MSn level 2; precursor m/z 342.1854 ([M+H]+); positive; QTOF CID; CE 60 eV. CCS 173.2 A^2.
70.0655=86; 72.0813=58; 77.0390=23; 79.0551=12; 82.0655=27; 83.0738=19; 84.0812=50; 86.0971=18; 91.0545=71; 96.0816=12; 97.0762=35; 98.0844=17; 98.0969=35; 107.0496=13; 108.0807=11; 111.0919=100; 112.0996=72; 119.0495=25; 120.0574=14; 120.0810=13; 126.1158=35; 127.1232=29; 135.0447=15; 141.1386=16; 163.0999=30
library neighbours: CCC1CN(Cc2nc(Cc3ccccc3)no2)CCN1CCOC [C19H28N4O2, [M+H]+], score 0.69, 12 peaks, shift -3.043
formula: C16H27N3O3S
fragments: 112.0996 C6H12N2+; 111.0919 C6H11N2+; 91.0545 C7H7+; 72.0813 C4H10N+; 70.0655 C4H8N+
smiles: CC1CN(C)CCN1CCOc1ccc(S(=O)(=O)N(C)C)cc1
